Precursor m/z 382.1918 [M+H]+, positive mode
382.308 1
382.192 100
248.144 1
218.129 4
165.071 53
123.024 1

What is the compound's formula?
C22H24FN3O2
What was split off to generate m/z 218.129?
C10H9FO
Sum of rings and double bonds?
12
Identify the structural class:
Organic oxygen compounds > Organooxygen compounds > Carbonyl compounds
Which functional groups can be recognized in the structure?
ketone; tertiary amine; benzene ring; piperidine; imidazole; aryl fluoride
Compound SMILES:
O=C(CCCN1CCC(n2c(=O)[nH]c3ccccc32)CC1)c1ccc(F)cc1
State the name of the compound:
Benperidol
Instrument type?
Orbitrap ID-X
CE:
NCE 20
